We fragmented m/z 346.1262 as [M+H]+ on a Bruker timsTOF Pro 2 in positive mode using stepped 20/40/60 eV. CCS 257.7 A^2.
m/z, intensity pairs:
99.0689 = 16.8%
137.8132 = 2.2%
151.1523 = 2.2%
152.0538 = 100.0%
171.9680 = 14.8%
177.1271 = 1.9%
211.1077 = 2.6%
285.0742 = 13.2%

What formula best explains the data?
C14H23N3O3S2
Detected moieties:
amide; sulfonamide; thiazole
Structural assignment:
n1c(C)sc2c1CCCC2N(C)S(=O)(=O)C(C)C(=O)N(C)C
